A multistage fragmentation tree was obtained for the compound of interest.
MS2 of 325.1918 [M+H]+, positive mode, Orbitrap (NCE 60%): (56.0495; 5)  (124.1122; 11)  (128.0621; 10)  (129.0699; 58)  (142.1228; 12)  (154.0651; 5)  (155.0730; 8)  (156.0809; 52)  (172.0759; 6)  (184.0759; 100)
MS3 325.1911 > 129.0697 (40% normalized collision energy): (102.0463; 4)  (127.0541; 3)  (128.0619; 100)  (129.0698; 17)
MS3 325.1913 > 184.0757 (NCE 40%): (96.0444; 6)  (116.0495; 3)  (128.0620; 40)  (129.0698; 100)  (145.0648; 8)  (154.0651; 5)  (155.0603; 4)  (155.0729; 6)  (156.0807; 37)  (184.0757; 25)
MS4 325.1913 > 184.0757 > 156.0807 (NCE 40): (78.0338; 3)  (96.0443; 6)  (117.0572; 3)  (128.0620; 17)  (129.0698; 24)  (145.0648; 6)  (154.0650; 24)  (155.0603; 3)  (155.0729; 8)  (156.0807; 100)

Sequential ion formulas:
C20H25N2O2+ -(C8H15NO)-> C12H10NO+ -(CO)-> C11H10N+
FORMULA: C20H24N2O2
SMILES: CCC1(CO)CCN(C(=O)c2cncc(-c3ccccc3)c2)CC1
NAME: [4-ethyl-1-(5-phenylpyridine-3-carbonyl)piperidin-4-yl]methanol
